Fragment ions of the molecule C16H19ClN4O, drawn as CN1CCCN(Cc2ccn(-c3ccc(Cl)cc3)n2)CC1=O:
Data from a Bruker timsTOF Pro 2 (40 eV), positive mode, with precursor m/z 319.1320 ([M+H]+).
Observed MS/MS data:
tall (over 30%): m/z 191.0375 [C10H8ClN2+]
medium (5 to 30%): m/z 151.0188	156.0689 [C10H8N2+]
short (up to 5%): m/z 129.0577	146.9845	150.0110	155.0605 [C10H7N2+]	164.0265
CCS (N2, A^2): 173.0
